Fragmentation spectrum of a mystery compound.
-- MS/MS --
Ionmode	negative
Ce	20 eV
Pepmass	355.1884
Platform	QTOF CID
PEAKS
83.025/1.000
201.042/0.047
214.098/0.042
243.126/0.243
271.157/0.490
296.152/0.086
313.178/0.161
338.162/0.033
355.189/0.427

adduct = [M-H]-
formula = C18H24N6O2
name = 4-(4-{ethyl[(5-methyl-1,2,4-oxadiazol-3-yl)methyl]amino}azepane-1-carbonyl)-1H-pyrrole-2-carbonitrile
smiles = CCN(Cc1noc(C)n1)C1CCCN(C(=O)c2c[nH]c(C#N)c2)CC1
